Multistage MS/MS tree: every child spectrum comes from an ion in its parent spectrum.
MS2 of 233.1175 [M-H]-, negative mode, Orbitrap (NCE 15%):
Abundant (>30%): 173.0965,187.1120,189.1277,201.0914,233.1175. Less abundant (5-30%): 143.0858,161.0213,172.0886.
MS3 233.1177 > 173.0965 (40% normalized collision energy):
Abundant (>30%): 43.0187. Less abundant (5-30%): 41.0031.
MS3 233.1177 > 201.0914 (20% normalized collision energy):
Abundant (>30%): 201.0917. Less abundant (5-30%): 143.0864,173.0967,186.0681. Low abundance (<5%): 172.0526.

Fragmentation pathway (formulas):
C14H17O3- -(C2H4O2)-> C12H13O-
C14H17O3- -(CH4O)-> C13H13O2-
FORMULA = C14H18O3
SMILES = c1(C)ccc(C2(C(=O)O)CCOCC2)cc1C
NAME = 4-(3,4-dimethylphenyl)oxane-4-carboxylic acid
